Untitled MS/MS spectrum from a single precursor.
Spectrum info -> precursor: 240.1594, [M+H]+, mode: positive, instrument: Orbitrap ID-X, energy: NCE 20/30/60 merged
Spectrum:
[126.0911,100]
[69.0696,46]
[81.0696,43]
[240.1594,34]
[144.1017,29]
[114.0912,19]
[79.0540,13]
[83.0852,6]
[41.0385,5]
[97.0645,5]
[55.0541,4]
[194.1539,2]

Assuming [M+H]+, subtracting the adduct gives 240.1594 - 1.0073 = 239.1521 Da for the neutral.
6 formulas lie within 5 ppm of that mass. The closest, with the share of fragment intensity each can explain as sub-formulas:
C13H21NO3 -0.1 ppm, 100%
C6H21N7OS -3.0 ppm, 29%
C7H22N5O2P +4.2 ppm, 40%
In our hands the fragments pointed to C13H21NO3: -0.1 ppm, RDBE 4.
Proposed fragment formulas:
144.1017 C7H14NO2+, loss of C6H8O
126.0911 C7H12NO+, loss of C6H10O2
114.0912 C6H12NO+, loss of C7H10O2
97.0645 C6H9O+, loss of C7H13NO2
83.0852 C6H11+, loss of C7H11NO3
81.0696 C6H9+, loss of C7H13NO3
79.0540 C6H7+, loss of C7H15NO3
69.0696 C5H9+, loss of C8H13NO3
41.0385 C3H5+, loss of C10H17NO3
Annotation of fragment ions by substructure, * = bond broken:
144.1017 *NC1CCC(C(=O)O)CC1
114.0912 *NC(=O)C1CCCC1
97.0645 *C(=O)C1CCCC1
83.0852 *C1CCC(*)CC1
The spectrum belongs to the C13H21NO3 compound O=C(O)C1CCC(NC(=O)C2CCCC2)CC1.
